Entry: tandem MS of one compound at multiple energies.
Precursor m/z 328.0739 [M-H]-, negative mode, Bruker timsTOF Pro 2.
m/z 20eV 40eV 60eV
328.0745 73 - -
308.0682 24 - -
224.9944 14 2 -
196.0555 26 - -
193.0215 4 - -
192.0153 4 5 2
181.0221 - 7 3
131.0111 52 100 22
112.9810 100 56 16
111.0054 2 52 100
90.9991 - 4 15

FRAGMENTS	308.0682 C14H12F2N3OS-; 196.0555 C8H10N3OS-; 131.0111 C6H2F3-; 111.0054 C6HF2-; 90.9991 C6F-
FORMULA	C14H14F3N3OS
SMILES	CC(C)(C)c1nnc(CNC(=O)c2ccc(F)c(F)c2F)s1
